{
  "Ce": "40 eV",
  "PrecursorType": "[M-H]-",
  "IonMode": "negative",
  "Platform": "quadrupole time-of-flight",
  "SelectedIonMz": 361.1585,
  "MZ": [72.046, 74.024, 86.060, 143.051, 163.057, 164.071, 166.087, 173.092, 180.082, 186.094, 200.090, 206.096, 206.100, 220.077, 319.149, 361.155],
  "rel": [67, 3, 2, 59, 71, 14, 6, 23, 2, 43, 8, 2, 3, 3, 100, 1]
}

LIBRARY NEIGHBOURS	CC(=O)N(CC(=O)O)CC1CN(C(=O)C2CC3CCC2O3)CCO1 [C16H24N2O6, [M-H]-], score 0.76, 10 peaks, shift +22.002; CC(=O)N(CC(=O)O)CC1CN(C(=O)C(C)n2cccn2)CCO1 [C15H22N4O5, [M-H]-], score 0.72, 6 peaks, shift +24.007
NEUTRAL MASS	362.1653
CANDIDATE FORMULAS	C16H24F2N2O5 (+1.2 ppm), C19H26N2O3S (-1.8 ppm), C16H27ClF4O2 (+6.1 ppm), C19H26ClF3O (+9.2 ppm), C19H26F4S (-9.3 ppm); 77 CHNOPSFCl formulas within 10 ppm
FORMULA	C16H24F2N2O5
NEUTRAL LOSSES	C2H2O (ketene) to 319.149
DIAGNOSTIC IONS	74.024 = glycinate
NAME	2-(N-{[4-(4,4-difluorocyclohexanecarbonyl)morpholin-2-yl]methyl}acetamido)acetic acid
SMILES	CC(=O)N(CC(=O)O)CC1CN(C(=O)C2CCC(F)(F)CC2)CCO1
